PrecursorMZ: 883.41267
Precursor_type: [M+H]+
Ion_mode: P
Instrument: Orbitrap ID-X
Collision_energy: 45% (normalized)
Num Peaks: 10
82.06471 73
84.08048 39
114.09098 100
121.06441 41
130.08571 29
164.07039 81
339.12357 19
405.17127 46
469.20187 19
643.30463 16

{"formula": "C49H54N8O8", "fragments": "164.07039 C9H10NO2+, 130.08571 C6H12NO2+, 114.09098 C6H12NO+, 84.08048 C5H10N+, 82.06471 C5H8N+", "class": "Organoheterocyclic compounds > Naphthopyrans", "smiles": "COCC1CC(c2ncc(-c3ccc4c(c3)COc3cc5c(ccc6[nH]c(C7CCC(C)N7C(=O)C(NC(=O)OC)C(C)C)nc65)cc3-4)[nH]2)N(C(=O)C(NC(=O)OC)c2ccccc2)C1", "name": "Velpatasvir"}
